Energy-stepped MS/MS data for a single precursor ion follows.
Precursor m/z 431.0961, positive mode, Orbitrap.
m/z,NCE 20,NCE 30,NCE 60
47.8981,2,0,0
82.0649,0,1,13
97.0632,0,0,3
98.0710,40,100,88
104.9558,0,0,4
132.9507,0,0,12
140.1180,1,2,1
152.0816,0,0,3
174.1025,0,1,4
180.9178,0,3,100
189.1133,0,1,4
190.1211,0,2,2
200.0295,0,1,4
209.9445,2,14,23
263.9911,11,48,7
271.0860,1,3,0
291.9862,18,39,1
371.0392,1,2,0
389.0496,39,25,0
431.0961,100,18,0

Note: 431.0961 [C17H24ClN4O3S2+] is the top peak at low CE, replaced by 180.9178 [C4H2ClO2S2+] once the energy is high.
1. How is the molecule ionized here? [M+H]+
2. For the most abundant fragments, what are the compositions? 389.0496 C14H18ClN4O3S2+, 291.9862 C10H11ClNO3S2+, 263.9911 C9H11ClNO2S2+, 209.9445 C5H5ClNO2S2+, 180.9178 C4H2ClO2S2+, 98.0710 C4H8N3+, 82.0649 C5H8N+
3. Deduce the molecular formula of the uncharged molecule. C17H23ClN4O3S2
4. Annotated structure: Cc1cc(NC(=O)C2CCN(S(=O)(=O)c3ccc(Cl)s3)CC2)n(C(C)C)n1
